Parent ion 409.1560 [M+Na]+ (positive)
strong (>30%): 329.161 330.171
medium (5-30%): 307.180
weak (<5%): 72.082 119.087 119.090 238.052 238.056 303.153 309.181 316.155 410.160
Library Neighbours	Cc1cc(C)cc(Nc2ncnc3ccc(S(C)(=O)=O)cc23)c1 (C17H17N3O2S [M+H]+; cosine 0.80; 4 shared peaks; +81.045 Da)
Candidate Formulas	C15H25F3N2O6 (+0.8 ppm), C21H26N2O3S (+0.9 ppm), C18H30N2O3S2 (-7.8 ppm), C16H30ClF2N2O2P (-8.7 ppm); 99 CHNOPSFCl formulas within 10 ppm
Formula	C21H26N2O3S
Smiles	CCCCN(C(=O)c1ccc2c(c1)CCCN2S(C)(=O)=O)c1ccccc1
Name	N-butyl-1-methanesulfonyl-N-phenyl-1,2,3,4-tetrahydroquinoline-6-carboxamide
Instrument	Bruker timsTOF Pro 2
Collision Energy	40 eV
Ccs	200.7
